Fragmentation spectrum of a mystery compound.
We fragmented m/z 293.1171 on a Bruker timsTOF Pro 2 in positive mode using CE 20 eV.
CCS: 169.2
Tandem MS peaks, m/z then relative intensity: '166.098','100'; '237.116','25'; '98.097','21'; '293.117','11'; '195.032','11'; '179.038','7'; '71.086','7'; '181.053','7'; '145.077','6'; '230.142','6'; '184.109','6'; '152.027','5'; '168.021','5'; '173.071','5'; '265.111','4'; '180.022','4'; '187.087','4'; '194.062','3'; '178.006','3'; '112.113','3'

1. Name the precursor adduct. [M+H]+
2. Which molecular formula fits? C14H17ClN4O
3. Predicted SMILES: CC(C)CCn1cc(C(=O)Nc2ccccc2Cl)nn1
4. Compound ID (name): N-(2-chlorophenyl)-1-(3-methylbutyl)-1H-1,2,3-triazole-4-carboxamide
